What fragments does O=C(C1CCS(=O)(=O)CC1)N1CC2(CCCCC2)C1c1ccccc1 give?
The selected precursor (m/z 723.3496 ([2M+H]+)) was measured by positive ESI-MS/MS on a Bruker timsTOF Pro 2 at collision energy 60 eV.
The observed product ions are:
s (>30%): 161.0276 [C6H9O3S+]. m (5-30%): 185.1332 [C14H17+] / 117.0705 [C9H9+] / 133.0325 [C5H9O2S+] / 143.0862 [C11H11+] / 129.0705 [C10H9+] / 190.0551 [C7H12NO3S+]. w (<5%): 91.0551 [C7H7+] / 202.1595 [C14H20N+] / 178.0551 [C6H12NO3S+].
CCS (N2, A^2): 267.9
